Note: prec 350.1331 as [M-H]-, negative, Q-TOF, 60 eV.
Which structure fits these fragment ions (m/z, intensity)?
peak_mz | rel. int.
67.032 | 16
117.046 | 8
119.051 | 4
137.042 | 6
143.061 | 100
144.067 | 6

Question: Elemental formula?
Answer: C20H21N3OS
Question: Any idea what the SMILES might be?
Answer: CSCc1ccc(C(=O)NC(C)c2ccc(-n3ccnc3)cc2)cc1
